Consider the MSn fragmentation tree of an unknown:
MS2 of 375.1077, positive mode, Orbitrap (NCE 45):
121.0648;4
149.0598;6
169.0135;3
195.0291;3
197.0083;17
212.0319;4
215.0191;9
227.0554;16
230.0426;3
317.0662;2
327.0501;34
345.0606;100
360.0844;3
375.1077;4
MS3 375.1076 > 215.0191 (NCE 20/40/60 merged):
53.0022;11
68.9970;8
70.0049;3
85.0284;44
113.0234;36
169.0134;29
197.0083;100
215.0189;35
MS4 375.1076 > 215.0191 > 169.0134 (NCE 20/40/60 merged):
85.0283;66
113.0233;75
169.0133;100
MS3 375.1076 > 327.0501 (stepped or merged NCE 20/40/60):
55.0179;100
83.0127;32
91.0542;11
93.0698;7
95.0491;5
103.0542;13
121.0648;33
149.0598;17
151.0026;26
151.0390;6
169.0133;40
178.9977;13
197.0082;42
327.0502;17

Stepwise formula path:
C19H19O8+ -(C2H8O)-> C17H11O7+
ADDUCT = [M+H]+
FORMULA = C19H18O8
SMILES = COc1cccc(O)c1-c1cc(=O)c2c(O)c(OC)c(OC)c(OC)c2o1
NAME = Skullcapflavone II
MAIN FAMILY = Lamiaceae
